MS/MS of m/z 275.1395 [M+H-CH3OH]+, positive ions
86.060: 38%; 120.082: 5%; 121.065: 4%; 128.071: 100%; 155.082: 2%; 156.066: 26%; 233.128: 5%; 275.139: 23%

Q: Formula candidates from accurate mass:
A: C16H22N2O4 (+1.6 ppm), C10H23N6O3P (+4.9 ppm), C14H19FN6O (-6.5 ppm); 24 CHNOPSFCl formulas within 10 ppm
Q: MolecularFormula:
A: C16H22N2O4
Q: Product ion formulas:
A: 233.128 C13H17N2O2+, 156.066 C7H10NO3+, 128.071 C6H10NO2+, 120.082 C8H10N+, 86.060 C4H8NO+
Q: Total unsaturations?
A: 7
Q: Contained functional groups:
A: amide, alcohol, methoxy, benzene ring, pyrrolidine
Q: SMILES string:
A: COCc1ccccc1CNC(=O)C1CC(O)CN1C(C)=O
Q: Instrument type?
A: Bruker timsTOF Pro 2
Q: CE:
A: 20 eV
Q: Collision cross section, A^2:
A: 159.7
